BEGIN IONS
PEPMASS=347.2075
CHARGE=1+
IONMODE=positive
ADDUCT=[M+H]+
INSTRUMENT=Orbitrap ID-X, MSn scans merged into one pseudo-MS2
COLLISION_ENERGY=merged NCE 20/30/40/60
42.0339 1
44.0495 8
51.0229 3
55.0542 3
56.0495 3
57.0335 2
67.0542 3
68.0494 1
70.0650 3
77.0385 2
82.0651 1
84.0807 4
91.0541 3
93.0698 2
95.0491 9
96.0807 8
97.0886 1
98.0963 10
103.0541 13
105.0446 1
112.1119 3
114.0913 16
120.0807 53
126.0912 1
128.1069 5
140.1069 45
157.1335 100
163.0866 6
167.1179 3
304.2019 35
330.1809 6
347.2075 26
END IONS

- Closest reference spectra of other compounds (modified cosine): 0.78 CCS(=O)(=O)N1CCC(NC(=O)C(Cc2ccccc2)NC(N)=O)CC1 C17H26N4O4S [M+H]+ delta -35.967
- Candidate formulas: C18H26N4O3 (-0.8 ppm), C15H30ClF3N2O (+1.0 ppm), C18H29ClF2N2 (+4.3 ppm); 16 CHNOPSFCl formulas within 5 ppm
- So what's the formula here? C18H26N4O3
- Proposed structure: NC(=O)NC(Cc1ccccc1)C(=O)NCC1CN2CCCC2CO1
